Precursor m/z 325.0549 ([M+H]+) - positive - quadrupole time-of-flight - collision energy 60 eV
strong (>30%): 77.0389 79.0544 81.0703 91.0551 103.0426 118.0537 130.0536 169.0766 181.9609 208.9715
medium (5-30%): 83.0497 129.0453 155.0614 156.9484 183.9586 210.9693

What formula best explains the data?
C14H17BrN2O2
Which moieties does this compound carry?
alcohol; aniline nitrogen; nitrile; benzene ring; aryl bromide
Identified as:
5-bromo-2-({[3-(2-hydroxyethyl)oxolan-3-yl]methyl}amino)benzonitrile
Elucidated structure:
N#Cc1cc(Br)ccc1NCC1(CCO)CCOC1
